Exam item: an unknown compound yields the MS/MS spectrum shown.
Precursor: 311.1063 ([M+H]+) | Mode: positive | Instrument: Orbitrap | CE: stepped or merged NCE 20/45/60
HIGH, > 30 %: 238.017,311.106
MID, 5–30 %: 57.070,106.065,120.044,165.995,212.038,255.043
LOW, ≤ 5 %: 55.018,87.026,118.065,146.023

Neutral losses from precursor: C4H8 (butene) to 255.043
What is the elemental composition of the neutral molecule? C14H18N2O4S
What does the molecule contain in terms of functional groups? amide, lactam, sulfonamide, benzene ring
Give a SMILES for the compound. N(CC(C)C)C(=O)c1cccc(N2C(=O)CCS2(=O)=O)c1
